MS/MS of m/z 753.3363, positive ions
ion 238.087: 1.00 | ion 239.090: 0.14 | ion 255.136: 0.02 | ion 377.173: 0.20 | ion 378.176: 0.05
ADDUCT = [2M+H]+
NEUTRAL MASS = 376.1648
FORMULA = C20H20N6O2
FRAGMENTS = 377.173 C20H21N6O2+, 238.087 C15H12NO2+
SMILES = Cc1ccc(C(=O)NCc2nnnn2C2CC2)cc1NC(=O)c1ccccc1
INSTRUMENT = Bruker timsTOF Pro 2
COLLISION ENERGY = 40 eV
CCS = 265.1
